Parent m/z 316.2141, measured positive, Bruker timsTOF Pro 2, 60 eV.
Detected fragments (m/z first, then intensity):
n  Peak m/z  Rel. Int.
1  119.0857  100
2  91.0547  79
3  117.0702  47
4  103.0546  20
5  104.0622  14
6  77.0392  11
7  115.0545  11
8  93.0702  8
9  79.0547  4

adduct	[M+H]+
formula	C17H25N5O
groups	tertiary amine, benzene ring
smiles	Cc1ccc(CCN(Cc2nnn(C)n2)CC2CCCO2)cc1
name	[(2-methyl-2H-1,2,3,4-tetrazol-5-yl)methyl][2-(4-methylphenyl)ethyl][(oxolan-2-yl)methyl]amine
